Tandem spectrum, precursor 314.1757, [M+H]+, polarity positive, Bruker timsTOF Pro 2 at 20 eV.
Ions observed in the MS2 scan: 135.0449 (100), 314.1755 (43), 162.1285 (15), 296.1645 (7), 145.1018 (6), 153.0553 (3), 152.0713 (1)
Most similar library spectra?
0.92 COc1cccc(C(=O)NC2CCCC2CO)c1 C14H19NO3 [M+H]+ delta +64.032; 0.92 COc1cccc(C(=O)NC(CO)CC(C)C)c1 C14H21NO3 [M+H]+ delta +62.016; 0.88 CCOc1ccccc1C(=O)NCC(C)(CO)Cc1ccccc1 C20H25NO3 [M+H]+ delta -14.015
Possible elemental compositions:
C13H29Cl2N3O (-1.1 ppm), C19H23NO3 (+2.0 ppm), C17H22F3NO (+9.8 ppm); 27 CHNOPSFCl formulas within 10 ppm
Based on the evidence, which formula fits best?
C19H23NO3
Report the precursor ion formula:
C19H24NO3+
Which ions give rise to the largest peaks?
296.1645 C19H22NO2+; 162.1285 C11H16N+; 145.1018 C11H13+; 135.0449 C8H7O2+
SMILES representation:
COc1ccccc1C(=O)NCC(C)(CO)Cc1ccccc1
